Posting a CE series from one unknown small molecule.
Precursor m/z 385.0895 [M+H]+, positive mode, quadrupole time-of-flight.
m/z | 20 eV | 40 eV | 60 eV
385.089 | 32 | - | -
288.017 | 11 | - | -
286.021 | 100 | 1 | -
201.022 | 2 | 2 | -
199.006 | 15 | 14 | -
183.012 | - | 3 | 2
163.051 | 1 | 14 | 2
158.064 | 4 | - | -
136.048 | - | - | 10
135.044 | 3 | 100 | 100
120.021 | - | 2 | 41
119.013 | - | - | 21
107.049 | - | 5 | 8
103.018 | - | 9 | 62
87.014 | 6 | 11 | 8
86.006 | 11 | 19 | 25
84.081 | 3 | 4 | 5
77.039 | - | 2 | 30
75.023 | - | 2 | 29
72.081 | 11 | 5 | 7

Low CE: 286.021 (C11H12NO4S2+) most intense. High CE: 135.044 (C8H7O2+) most intense.
fragments	286.021 C11H12NO4S2+, 199.006 C8H7O4S+, 135.044 C8H7O2+, 120.021 C7H4O2+, 119.013 C7H3O2+, 103.018 C7H3O+, 87.014 C3H5NS+, 86.006 C3H4NS+
formula	C16H20N2O5S2
smiles	COC(=O)c1cccc(S(=O)(=O)N2CSCC2C(=O)N(C)C2CC2)c1
